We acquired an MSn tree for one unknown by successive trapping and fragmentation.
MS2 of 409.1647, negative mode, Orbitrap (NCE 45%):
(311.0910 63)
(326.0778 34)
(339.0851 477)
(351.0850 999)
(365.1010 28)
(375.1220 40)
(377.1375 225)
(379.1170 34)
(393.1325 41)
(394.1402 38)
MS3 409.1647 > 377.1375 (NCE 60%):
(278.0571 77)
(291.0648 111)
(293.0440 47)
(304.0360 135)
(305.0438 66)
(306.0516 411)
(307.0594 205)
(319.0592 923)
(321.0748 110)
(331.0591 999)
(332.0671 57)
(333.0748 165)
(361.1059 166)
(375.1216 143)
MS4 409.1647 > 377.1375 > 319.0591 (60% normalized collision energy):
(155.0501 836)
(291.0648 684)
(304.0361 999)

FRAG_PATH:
C24H25O6- -(CH4O)-> C23H21O5- -(C4H10)-> C19H11O5-
- Which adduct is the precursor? [M-H]-
- Neutral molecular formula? C24H26O6
- NPClassifier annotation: Shikimates and Phenylpropanoids; Xanthones
- What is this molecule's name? Cratoxyarborenone E
- Annotated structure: o1c2c(CC=C(C)C)c(OC)c(O)cc2c(=O)c2c(O)cc(O)c(CC=C(C)C)c12
- Top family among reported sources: Hypericaceae
